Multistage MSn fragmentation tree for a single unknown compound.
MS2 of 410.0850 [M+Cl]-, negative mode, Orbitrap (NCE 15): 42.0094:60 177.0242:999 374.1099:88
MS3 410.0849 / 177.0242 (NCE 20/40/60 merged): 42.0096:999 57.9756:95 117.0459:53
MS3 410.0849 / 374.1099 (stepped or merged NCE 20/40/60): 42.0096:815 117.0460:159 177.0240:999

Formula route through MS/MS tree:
C20H17ClN5OS-, minus C13H12ClNO gives C7H5N4S-
C20H17ClN5OS-, minus ClH gives C20H16N5OS-
What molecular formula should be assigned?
C20H17N5OS
Structure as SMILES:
O=C(CCSc1nnnn1-c1ccccc1)Nc1cccc2ccccc12
